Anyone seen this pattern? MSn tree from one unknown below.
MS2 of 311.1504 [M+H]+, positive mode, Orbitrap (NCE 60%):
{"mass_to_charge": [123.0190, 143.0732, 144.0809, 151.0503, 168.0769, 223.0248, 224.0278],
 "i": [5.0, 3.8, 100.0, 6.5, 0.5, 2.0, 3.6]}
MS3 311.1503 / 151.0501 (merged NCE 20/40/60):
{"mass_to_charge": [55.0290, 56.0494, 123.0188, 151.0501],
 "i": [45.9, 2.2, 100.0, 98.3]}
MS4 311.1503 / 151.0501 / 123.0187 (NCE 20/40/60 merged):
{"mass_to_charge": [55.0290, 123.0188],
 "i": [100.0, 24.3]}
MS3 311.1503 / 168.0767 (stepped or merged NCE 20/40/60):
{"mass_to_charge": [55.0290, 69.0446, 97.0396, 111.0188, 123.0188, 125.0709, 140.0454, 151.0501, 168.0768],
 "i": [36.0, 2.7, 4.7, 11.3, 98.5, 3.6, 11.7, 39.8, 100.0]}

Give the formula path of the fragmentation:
C17H19N4O2+, minus C10H12N2 gives C7H7N2O2+, minus C2H4 gives C5H3N2O2+
C17H19N4O2+, minus C10H9N gives C7H10N3O2+
Question: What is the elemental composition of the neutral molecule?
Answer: C17H18N4O2
Question: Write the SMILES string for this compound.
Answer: Cc1cc2cc(CNC(=O)c3cnn4c3OCCC4)ccc2[nH]1
